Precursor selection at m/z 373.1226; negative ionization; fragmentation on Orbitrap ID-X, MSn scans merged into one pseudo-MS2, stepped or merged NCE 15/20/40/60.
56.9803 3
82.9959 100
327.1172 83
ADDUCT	[M+HCOO]-
CANDIDATE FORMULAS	C18H20N2O2S (-0.5 ppm), C10H22ClFN6OS (-1.3 ppm), C15H21FN2O3S (-3.9 ppm), C19H21O3P (+4.8 ppm); 28 CHNOPSFCl formulas within 5 ppm
FORMULA	C18H20N2O2S
PRECURSOR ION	C19H21N2O4S-
FRAGMENTS	327.1172 C18H19N2O2S-, 82.9959 C4H3S-
SMILES	CC1CCN(C(=O)c2cccc(NC(=O)c3cccs3)c2)CC1
